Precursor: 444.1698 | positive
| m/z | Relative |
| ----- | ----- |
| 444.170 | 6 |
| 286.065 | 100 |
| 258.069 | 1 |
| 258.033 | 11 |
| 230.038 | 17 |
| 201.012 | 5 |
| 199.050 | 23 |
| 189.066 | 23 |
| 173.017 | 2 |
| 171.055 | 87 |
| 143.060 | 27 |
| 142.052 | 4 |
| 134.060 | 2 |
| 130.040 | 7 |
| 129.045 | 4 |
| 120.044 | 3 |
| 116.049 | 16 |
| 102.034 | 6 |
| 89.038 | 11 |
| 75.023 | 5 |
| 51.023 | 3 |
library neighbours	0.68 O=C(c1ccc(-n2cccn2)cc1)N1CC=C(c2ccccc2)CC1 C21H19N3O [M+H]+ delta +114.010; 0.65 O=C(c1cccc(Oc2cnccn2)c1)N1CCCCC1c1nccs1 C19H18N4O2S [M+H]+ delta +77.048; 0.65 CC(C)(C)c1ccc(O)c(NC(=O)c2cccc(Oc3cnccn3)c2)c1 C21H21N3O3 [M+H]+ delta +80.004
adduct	[M+H]+
neutral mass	443.1627
formula	C21H25N5O4S
fragments	286.065 C14H12N3O2S+, 258.033 C12H8N3O2S+, 230.038 C11H8N3OS+, 201.012 C10H5N2OS+
groups	amide, carbamate, thioether, benzene ring, indole, piperazine, pyrimidine
smiles	CCOC(=O)N1CCN(C(=O)CSc2nc3c([nH]c4ccccc43)c(=O)n2CC)CC1
instrument	Orbitrap ID-X, MSn scans merged into one pseudo-MS2
collision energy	merged NCE 15/20/40/60
